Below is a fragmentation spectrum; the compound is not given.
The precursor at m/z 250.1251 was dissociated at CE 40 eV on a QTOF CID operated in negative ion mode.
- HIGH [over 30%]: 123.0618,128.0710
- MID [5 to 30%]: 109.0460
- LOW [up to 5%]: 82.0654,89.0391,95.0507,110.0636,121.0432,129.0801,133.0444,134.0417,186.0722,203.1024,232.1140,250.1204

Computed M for [M-H]-: 250.1251 + 1.0073 = 251.1324
Mass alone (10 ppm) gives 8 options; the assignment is C14H18FNO2, error +0.9 ppm, RDBE 6.
Fragment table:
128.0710 C6H10NO2-, loss of C8H7F
123.0618 C8H8F-, loss of C6H9NO2
109.0460 C7H6F-, loss of C7H11NO2
Best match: Cc1ccc(F)cc1CN1CCCCC1C(=O)O [C14H18FNO2]
